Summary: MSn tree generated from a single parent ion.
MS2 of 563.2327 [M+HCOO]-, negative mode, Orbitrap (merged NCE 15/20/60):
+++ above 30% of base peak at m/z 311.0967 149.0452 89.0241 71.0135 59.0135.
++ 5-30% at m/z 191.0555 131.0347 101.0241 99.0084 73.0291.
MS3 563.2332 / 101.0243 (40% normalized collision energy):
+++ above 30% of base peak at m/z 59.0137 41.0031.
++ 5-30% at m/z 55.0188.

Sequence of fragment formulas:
C25H39O14-, minus C21H34O11 gives C4H5O3-
1. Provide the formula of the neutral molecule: C24H38O12
2. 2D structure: CC(=O)C=C=C1C(C)(C)CC(O)CC1(C)OC1OC(COC2OCC(O)(CO)C2O)C(O)C(O)C1O
